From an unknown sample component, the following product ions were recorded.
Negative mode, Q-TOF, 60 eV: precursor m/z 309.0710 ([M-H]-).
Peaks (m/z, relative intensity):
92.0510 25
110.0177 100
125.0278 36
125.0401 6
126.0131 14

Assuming [M-H]-, what neutral mass results? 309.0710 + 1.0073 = 310.0783 Da.
Elemental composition C14H15FN2O3S (-1.5 ppm, RDBE 8), picked from 66 formulas within 10 ppm.
Peak-by-peak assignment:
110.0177 C6H3FO-, loss of C8H11N2O2S
92.0510 C6H6N-, loss of C8H8FNO3S
All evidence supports C14H15FN2O3S with the connectivity COc1ccc(S(=O)(=O)NCCc2cccnc2)cc1F.
